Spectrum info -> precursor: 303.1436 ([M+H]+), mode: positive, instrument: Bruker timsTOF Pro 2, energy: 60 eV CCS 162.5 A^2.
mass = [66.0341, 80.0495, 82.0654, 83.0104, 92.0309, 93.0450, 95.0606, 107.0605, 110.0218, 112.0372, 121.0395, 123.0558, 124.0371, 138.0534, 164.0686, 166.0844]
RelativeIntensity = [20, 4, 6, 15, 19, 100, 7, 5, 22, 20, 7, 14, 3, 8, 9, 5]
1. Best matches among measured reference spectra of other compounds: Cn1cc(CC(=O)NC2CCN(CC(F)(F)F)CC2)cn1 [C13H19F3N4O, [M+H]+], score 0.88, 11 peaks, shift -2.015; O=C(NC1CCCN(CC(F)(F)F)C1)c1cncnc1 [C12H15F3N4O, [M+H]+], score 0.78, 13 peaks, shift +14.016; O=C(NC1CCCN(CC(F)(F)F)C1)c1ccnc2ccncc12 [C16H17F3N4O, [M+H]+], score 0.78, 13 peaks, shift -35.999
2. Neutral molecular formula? C13H17F3N4O
3. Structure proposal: Cc1cnc(C(=O)NCC2CCN(CC(F)(F)F)C2)cn1
4. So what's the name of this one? 5-methyl-N-{[1-(2,2,2-trifluoroethyl)pyrrolidin-3-yl]methyl}pyrazine-2-carboxamide
